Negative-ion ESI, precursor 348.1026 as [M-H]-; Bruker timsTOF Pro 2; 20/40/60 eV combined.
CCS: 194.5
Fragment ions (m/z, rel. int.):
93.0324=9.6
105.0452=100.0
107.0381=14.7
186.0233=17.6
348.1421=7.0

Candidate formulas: C16H19N3O4S (+0.7 ppm), C11H22F3N3O2S2 (-1.9 ppm), C21H16FNO3 (-4.4 ppm); 83 CHNOPSFCl formulas within 10 ppm. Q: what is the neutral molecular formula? C16H19N3O4S. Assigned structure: COc1ccc(S(=O)(=O)N2CC(NC(=O)c3cc[nH]c3C)C2)cc1.
